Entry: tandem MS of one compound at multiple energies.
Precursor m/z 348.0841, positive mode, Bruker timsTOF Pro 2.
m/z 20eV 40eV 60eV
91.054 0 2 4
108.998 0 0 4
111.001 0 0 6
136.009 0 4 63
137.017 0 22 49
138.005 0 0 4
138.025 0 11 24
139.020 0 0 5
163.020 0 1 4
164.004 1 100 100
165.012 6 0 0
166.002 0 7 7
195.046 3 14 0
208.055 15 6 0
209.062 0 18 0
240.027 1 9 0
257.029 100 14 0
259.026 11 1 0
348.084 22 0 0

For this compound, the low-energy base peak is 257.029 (C9H11N3O2S2+) and the high-energy base peak is 164.004 (C7H4N2OS+).
So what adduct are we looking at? [M+H]+. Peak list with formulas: 257.029 C9H11N3O2S2+; 209.062 C11H13O2S+; 208.055 C9H10N3OS+; 195.046 C10H11O2S+; 164.004 C7H4N2OS+; 138.025 C6H6N2S+; 137.017 C6H5N2S+; 136.009 C6H4N2S+. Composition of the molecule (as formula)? C16H17N3O2S2. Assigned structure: O=C(Cc1cn2ccsc2n1)NCCS(=O)Cc1ccccc1.
